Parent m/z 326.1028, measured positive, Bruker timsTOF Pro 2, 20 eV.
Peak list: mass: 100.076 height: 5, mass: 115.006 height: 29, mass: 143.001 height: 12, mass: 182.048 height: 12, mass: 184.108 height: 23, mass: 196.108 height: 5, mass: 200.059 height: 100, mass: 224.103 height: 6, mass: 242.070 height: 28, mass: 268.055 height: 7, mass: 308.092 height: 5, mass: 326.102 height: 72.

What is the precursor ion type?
[M+H]+
What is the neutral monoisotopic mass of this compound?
325.0942
PRECURSOR_FORMULA:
C13H17ClN5O3+
Exercise: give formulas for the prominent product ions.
242.070 C10H13ClN3O2+, 224.103 C10H14N3O3+, 200.059 C8H11ClN3O+, 196.108 C9H14N3O2+, 184.108 C8H14N3O2+, 182.048 C8H9ClN3+, 143.001 C5H4ClN2O+, 115.006 C4H4ClN2+
Peak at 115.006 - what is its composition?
C4H4ClN2+
Neutral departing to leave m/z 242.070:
C3H4N2O
Which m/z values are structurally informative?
100.076 = methylene-morpholinium
What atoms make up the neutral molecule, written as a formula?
C13H16ClN5O3
double_bond_equivalents:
8
Contained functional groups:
amide, morpholine, pyrazole, aryl chloride
Putative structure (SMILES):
Cc1noc(C2CN(C(=O)Cn3cc(Cl)cn3)CC(C)O2)n1
